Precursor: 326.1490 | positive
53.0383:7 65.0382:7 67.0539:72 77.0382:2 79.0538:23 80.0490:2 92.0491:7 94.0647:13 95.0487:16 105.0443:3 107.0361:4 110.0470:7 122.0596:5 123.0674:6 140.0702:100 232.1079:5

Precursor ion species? [M+H]+. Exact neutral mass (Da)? 325.1426. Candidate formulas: C12H20N7O2P (+0.4 ppm), C18H19N3O3 (-2.8 ppm), C11H24N3O6P (+4.5 ppm), C16H18F3N3O (+4.7 ppm); 20 CHNOPSFCl formulas within 5 ppm. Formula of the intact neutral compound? C18H19N3O3. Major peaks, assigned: 95.0487 C6H7O+, 94.0647 C6H8N+, 92.0491 C6H6N+, 79.0538 C6H7+, 67.0539 C5H7+. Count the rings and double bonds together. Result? 11. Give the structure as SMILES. COc1cccc(Cn2cccc(NC(=O)C3CC=CC3)c2=O)n1. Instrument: Orbitrap ID-X. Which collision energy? 60% (normalized).
